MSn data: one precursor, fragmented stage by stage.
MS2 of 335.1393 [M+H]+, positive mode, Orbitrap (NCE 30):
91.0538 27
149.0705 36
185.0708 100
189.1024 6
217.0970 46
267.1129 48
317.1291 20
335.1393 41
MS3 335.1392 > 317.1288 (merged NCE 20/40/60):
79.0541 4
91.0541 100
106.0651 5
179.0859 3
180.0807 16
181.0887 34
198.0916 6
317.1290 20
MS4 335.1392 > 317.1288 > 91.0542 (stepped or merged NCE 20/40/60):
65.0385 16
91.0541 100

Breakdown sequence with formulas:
C20H19N2O3+ -(H2O)-> C20H17N2O2+ -(C13H10N2O2)-> C7H7+
Q: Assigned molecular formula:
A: C20H18N2O3
Q: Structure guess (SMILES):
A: Cc1ccc(NC(=O)c2ccco2)cc1NC(=O)Cc1ccccc1
